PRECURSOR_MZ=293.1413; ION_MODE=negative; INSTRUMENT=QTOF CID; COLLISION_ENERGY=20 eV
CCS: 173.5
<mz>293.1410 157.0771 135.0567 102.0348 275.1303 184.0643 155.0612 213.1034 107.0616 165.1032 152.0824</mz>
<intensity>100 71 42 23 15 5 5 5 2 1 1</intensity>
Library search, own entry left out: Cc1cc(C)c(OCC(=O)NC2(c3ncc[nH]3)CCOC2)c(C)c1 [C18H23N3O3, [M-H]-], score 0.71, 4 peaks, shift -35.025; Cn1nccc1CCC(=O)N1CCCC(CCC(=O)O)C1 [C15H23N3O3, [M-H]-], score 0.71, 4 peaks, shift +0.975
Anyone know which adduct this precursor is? [M-H]-
Molecular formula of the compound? C17H18N4O
For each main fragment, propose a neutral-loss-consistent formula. 157.0771 C10H9N2-; 135.0567 C7H7N2O-; 102.0348 C7H4N-
What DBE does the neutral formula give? 11
Substance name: N-[1-(3-cyanophenyl)cyclopropyl]-3-(1H-imidazol-5-yl)-2-methylpropanamide
Enter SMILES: CC(Cc1cnc[nH]1)C(=O)NC1(c2cccc(C#N)c2)CC1
